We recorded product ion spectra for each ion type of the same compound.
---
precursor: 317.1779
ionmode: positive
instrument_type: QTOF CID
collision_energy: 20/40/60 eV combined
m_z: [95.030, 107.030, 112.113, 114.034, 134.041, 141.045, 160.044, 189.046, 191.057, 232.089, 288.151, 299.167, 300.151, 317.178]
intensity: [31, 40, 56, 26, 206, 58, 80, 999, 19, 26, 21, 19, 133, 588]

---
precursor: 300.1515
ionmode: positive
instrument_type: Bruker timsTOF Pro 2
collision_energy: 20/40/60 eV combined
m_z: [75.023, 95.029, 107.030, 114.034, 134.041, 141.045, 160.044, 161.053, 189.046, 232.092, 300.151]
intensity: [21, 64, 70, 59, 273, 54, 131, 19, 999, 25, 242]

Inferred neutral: 316.1706 from 317.1779 as [M+H]+; 316.1708 from 300.1515 as [M+H-NH3]+
What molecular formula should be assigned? C17H21FN4O. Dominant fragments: from the [M+H-NH3]+ precursor, 189.046 C10H6FN2O+, 160.044 C9H5FN2+, 95.029 C6H4F+. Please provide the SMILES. CC(N)C1CCCN(C(=O)c2ccn(-c3ccccc3F)n2)C1.
